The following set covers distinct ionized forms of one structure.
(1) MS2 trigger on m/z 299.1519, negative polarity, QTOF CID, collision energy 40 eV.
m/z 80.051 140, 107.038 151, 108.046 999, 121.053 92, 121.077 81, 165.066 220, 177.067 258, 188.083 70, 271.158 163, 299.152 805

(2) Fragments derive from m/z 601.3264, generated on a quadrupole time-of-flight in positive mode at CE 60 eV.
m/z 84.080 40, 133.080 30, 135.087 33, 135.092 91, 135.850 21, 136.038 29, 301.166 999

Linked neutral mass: 300.1592 from 299.1519 as [M-H]-; 300.1596 from 601.3264 as [2M+H]+
Formula	C16H20N4O2
Fragments	from the [M-H]- precursor, 271.158 C15H19N4O-, 177.067 C9H9N2O2-, 165.066 C8H9N2O2-, 108.046 C6H6NO-, 80.051 C5H6N-
Smiles	Cc1cc(C(=O)N(C)CC2CCc3nccn3C2)cc(O)n1
